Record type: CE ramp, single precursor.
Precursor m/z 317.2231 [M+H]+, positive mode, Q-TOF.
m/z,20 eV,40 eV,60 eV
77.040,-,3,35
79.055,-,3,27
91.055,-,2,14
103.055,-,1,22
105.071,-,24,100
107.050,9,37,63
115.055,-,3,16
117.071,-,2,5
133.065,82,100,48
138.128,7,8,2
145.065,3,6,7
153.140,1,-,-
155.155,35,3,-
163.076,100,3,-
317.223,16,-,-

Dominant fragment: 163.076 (C10H11O2+) at low energy, 105.071 (C8H9+) at high energy.
- Fragment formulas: 163.076 C10H11O2+; 155.155 C9H19N2+; 133.065 C9H9O+; 115.055 C9H7+; 107.050 C7H7O+; 105.071 C8H9+; 103.055 C8H7+; 91.055 C7H7+
- Molecular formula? C19H28N2O2
- Compound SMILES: C(C1CC1)N1CCC(NC2c3ccccc3OCC2CO)CC1
